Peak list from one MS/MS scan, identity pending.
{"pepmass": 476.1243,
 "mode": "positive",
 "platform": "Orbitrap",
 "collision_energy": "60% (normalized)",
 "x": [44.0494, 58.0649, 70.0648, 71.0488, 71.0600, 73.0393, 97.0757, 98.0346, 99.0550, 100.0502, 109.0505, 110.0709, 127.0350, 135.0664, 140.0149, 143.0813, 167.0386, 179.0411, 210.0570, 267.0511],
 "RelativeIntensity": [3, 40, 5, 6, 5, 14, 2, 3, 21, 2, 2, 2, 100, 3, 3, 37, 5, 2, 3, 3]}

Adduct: [M+H]+
Neutral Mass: 475.1160
Precursor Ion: C18H24F2N5O4S2+
Fragments: 167.0386 C6H7N4S+, 127.0350 C7H5F2+, 71.0488 C4H7O+, 70.0648 C4H8N+, 58.0649 C3H8N+
Formula: C18H23F2N5O4S2
Groups: alcohol; aniline nitrogen; sulfonamide; thioether; benzene ring; pyrimidine; aryl fluoride
Smiles: CC(Nc1cc(NS(=O)(=O)N2CCC2)nc(SCc2cccc(F)c2F)n1)C(O)CO
